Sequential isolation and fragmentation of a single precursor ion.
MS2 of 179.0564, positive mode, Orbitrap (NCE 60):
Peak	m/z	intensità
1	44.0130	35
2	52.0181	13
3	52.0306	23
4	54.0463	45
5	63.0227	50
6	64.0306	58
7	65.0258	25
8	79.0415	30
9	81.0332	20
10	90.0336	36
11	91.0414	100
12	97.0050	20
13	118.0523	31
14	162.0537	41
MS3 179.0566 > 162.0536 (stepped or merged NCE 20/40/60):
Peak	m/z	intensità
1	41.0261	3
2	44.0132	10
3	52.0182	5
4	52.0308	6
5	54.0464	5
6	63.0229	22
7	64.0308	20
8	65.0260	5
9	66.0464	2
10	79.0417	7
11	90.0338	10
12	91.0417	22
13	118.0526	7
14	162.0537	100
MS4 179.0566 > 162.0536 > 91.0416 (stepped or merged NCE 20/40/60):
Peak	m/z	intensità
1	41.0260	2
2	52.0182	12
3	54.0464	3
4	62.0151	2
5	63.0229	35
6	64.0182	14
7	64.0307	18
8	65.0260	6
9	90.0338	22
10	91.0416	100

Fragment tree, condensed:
C7H7N4O2+ -(HO)-> C7H6N4O+
Adduct	[M+H]+
Formula	C7H6N4O2
Smiles	Nc1n[n+]([O-])c2ccccc2[n+]1[O-]
Name	Tirapazamine
